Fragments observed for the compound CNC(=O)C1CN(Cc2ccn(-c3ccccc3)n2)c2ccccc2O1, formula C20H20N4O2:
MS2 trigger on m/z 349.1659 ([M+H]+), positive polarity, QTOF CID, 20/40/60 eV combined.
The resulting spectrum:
103.054 13 C8H7+
104.050 11 C7H6N+
116.050 9 C8H6N+
117.058 12 C8H7N+
120.080 3 C8H10N+
128.062 4
130.067 24 C9H8N+
155.071 7
157.076 100 C10H9N2+
158.074 3
161.118 3
165.070 3
214.100 6 C12H12N3O+
349.169 27 C20H21N4O2+
